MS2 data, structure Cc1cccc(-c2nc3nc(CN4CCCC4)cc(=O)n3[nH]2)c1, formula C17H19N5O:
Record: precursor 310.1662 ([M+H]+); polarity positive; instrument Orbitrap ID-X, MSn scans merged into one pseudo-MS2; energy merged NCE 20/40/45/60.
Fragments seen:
#1 310.166 = 100 C17H20N5O+
#2 292.155 = 3 C17H18N5+
#3 241.108 = 5 C13H13N4O+
#4 239.093 = 11 C13H11N4O+
#5 213.113 = 21 C12H13N4+
#6 211.098 = 12 C12H11N4+
#7 175.098 = 5
#8 136.075 = 6
#9 122.035 = 3
#10 118.065 = 5
#11 108.081 = 22
#12 96.055 = 4
#13 91.054 = 4 C7H7+
#14 84.080 = 10 C5H10N+
#15 80.049 = 7
#16 70.065 = 5 C4H8N+
